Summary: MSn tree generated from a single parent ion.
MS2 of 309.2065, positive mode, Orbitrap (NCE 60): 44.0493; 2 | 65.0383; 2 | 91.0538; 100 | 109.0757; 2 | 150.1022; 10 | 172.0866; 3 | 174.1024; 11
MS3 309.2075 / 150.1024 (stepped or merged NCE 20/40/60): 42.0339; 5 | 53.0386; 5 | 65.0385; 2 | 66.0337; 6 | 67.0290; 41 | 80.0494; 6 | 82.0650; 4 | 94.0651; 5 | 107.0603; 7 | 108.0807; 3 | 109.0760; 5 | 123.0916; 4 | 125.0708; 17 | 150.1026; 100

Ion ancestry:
C19H25N4+, minus C11H13N gives C8H12N3+
What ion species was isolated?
[M+H]+
What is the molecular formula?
C19H24N4
In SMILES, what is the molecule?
Cc1cc(C)nc(N2CC3CN(Cc4ccccc4)CC3C2)n1
